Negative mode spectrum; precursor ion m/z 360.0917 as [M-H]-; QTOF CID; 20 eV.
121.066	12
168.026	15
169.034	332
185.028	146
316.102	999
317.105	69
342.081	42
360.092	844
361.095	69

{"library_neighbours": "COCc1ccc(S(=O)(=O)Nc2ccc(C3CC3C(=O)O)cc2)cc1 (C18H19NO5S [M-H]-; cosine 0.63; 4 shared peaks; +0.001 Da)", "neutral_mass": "361.0984", "formula": "C18H19NO5S", "fragments": "342.081 C18H16NO4S-, 316.102 C17H18NO3S-, 185.028 C8H9O3S-, 169.034 C8H9O2S-", "groups": "carboxylic acid, alcohol, aniline nitrogen, sulfonamide, benzene ring", "smiles": "Cc1cc(S(=O)(=O)N2CC(O)Cc3ccccc32)cc(C(=O)O)c1C"}
